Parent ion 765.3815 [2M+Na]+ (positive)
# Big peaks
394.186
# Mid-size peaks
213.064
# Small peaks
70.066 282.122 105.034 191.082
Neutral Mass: 371.1957
Formula: C19H25N5O3
Fragments: 394.186 C19H25N5NaO3+; 213.064 C10H10N2NaO2+; 70.066 C4H8N+
Groups: amide; urea; benzene ring; pyrrolidine
Smiles: O=C(NCCNC(=O)N1CCCC1c1noc(C(C)C)n1)c1ccccc1
Name: N-[2-({2-[5-(propan-2-yl)-1,2,4-oxadiazol-3-yl]pyrrolidine-1-carbonyl}amino)ethyl]benzamide
Instrument: Bruker timsTOF Pro 2
Collision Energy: stepped 20/40/60 eV
Ccs: 277.8
